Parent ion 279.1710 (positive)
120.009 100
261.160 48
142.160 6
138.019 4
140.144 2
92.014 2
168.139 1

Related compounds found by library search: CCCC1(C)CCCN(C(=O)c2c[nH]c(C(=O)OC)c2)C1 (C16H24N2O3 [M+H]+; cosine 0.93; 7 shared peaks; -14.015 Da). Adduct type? [M+H]+. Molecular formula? C15H22N2O3. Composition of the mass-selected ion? C15H23N2O3+. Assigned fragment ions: 261.160 C15H21N2O2+, 142.160 C9H20N+, 138.019 C6H4NO3+, 120.009 C6H2NO2+. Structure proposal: CC(C)(C)C1CCN(C(=O)c2c[nH]c(C(=O)O)c2)CC1. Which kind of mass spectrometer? Bruker timsTOF Pro 2. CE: 40 eV. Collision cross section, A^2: 172.1.
